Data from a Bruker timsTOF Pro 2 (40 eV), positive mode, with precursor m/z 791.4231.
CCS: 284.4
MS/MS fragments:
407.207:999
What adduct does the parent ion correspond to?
[2M+Na]+
From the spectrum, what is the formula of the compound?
C21H28N4O3
Which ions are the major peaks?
407.207 C21H28N4NaO3+
